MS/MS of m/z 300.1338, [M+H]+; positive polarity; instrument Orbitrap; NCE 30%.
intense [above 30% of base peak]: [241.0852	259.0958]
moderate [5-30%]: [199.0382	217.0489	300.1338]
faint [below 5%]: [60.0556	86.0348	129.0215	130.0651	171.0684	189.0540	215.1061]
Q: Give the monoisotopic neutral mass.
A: 299.1261
Q: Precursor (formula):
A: C11H19ClN7O+
Q: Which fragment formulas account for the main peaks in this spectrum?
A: 215.1061 C9H16ClN4+
Q: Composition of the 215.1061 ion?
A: C9H16ClN4+
Q: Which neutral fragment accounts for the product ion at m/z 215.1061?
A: C2H3N3O
Q: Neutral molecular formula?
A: C11H18ClN7O
Q: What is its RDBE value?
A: 6
Q: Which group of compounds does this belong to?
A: Diazines / Pyrazines
Q: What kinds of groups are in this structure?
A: aniline nitrogen; guanidine; aryl chloride
Q: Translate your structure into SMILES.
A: CCN(c1nc(N)c(C(=O)N=C(N)N)nc1Cl)C(C)C
Q: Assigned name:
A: EIPA
